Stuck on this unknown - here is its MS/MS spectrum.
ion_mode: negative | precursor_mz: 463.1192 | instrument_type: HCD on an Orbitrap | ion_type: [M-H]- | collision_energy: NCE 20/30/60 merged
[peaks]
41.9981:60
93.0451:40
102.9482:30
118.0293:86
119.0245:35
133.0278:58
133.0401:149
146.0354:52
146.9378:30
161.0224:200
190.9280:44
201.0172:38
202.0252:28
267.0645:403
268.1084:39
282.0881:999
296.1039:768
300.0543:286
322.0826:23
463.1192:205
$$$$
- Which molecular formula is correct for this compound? C24H21ClN4O4
- Candidate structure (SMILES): COc1ccc(Cn2c(=O)c3ncccc3n(CC(=O)NCc3ccccc3Cl)c2=O)cc1
